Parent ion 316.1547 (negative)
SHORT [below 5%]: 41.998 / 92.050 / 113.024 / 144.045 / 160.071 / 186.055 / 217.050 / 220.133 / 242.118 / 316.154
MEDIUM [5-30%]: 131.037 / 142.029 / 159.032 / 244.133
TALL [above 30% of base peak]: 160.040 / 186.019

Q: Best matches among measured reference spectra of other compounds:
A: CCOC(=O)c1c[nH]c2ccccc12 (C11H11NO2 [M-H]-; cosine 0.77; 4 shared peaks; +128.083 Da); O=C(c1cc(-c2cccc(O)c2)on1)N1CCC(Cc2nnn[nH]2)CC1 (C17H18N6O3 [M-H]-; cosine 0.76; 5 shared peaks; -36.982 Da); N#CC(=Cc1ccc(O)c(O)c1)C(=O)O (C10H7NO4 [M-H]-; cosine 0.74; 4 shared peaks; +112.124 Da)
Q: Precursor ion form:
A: [M-H]-
Q: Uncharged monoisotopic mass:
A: 317.1627
Q: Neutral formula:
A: C18H23NO4
Q: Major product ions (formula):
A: 244.133 C15H18NO2-, 186.019 C10H4NO3-, 160.040 C9H6NO2-, 159.032 C9H5NO2-, 142.029 C9H4NO-, 131.037 C8H5NO-
Q: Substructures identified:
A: ester, benzene ring, pyridine
Q: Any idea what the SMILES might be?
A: CCCCCCn1c(=O)c(C(=O)OCC)c(O)c2ccccc21
Q: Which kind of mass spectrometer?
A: Orbitrap ID-X
Q: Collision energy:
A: 60% (normalized)
